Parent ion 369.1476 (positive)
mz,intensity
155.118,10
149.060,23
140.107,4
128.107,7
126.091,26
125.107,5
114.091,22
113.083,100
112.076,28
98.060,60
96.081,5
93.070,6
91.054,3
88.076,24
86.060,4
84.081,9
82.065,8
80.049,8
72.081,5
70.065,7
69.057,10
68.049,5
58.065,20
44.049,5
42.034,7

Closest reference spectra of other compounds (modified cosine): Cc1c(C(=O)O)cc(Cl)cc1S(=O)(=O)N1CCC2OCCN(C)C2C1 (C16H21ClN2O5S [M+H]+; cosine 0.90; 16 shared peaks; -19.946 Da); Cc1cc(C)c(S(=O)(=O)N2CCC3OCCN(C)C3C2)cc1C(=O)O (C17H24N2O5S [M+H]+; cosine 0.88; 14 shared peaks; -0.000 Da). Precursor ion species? [M+H]+. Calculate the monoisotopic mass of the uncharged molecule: 368.1406. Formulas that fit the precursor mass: C17H24N2O5S (-0.7 ppm), C11H22F5N4O2P (+0.7 ppm), C10H24N8O3S2 (-2.6 ppm), C10H21F5N6OS (-3.9 ppm); 49 CHNOPSFCl formulas within 5 ppm. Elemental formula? C17H24N2O5S. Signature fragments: 84.081 = tetrahydropyridinium (piperidine type). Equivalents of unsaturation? 7. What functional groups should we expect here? carboxylic acid, tertiary amine, sulfonamide, benzene ring, piperidine, morpholine. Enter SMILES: c1c(S(=O)(=O)N2CCC3OCCN(C)C3C2)cc(C(=O)O)c(C)c1C. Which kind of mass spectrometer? Orbitrap ID-X. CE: NCE 60.
